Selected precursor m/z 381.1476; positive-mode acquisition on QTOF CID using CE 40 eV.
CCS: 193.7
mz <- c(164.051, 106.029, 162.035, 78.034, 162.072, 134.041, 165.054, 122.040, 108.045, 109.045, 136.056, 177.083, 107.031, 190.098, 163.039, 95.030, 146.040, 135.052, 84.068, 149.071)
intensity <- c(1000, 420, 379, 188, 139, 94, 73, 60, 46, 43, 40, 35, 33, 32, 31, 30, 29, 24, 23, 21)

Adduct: [M+H]+
Candidate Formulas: C14H20F4N6S (-0.8 ppm), C19H17FN6O2 (+1.6 ppm), C26H20O3 (-2.4 ppm); 119 CHNOPSFCl formulas within 10 ppm
Formula: C19H17FN6O2
Diagnostic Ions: 109.045 = fluorobenzyl
Groups: amide, benzene ring, pyridine, piperazine, aryl fluoride
Smiles: O=C(c1cccnc1)N1CCN(C(=O)c2cn(-c3ccc(F)cc3)nn2)CC1
